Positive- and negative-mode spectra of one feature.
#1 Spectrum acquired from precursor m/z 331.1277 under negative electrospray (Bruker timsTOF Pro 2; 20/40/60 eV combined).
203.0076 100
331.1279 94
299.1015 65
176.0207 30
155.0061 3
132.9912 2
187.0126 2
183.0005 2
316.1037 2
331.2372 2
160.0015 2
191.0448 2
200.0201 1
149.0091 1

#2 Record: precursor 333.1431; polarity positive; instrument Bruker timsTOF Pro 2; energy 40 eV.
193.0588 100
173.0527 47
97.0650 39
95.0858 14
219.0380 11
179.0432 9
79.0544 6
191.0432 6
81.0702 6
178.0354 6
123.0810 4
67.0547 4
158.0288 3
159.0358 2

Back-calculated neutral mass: 332.1350 from 331.1277 as [M-H]-, 332.1358 from 333.1431 as [M+H]+.
Top-ranked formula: C15H19F3N2O3. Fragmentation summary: from the [M-H]- precursor, 299.1015 C14H14F3N2O2-; 203.0076 C7H2F3N2O2-; 176.0207 C6H3F3N2O-. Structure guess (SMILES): COc1cc(C(F)(F)F)ncc1NC(=O)CCC1CCCOC1.
